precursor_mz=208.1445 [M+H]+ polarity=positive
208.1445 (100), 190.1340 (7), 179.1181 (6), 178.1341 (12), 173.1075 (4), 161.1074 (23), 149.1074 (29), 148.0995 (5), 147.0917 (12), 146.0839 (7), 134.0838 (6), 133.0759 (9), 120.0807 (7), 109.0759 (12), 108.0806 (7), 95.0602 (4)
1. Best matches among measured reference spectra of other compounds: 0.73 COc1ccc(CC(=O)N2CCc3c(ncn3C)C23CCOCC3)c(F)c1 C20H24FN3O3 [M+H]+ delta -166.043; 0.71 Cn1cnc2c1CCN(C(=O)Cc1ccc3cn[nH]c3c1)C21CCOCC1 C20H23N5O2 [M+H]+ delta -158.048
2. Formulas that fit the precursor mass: C11H17N3O (+0.3 ppm)
3. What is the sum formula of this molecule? C11H17N3O
4. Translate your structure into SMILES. Cn1cnc2c1CCNC21CCOCC1
5. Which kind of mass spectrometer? Orbitrap ID-X
6. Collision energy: stepped or merged NCE 20/45/60
